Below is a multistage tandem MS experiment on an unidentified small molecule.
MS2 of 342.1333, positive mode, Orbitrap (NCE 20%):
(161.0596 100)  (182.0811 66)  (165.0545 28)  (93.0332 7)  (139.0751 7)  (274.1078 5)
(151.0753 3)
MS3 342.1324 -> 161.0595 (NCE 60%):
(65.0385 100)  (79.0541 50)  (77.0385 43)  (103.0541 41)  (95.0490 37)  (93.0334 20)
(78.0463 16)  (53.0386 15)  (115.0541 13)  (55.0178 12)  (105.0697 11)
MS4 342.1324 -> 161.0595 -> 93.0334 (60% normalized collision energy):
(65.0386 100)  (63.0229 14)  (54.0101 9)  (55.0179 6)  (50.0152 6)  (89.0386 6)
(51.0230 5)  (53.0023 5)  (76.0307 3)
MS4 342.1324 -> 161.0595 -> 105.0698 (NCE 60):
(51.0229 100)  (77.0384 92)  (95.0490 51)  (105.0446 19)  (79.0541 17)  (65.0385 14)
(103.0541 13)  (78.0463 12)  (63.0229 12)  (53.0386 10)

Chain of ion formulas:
C19H20NO5+ -(C9H11NO3)-> C10H9O2+ -(C4H4O)-> C6H5O+
C19H20NO5+ -(C9H11NO3)-> C10H9O2+ -(C2O2)-> C8H9+
adduct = [M+H]+
formula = C19H19NO5
smiles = COc1cc(OC)cc(C(=O)NCC(c2ccco2)c2ccco2)c1
name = N-[2,2-bis(furan-2-yl)ethyl]-3,5-dimethoxybenzamide
